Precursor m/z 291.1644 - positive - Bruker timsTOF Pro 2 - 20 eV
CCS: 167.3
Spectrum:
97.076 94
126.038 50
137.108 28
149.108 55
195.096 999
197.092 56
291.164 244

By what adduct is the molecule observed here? [M+H]+
Formula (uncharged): C15H22N4S
Structural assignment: CCc1nc(CN2CCCC2c2nc(C)c(C)[nH]2)cs1
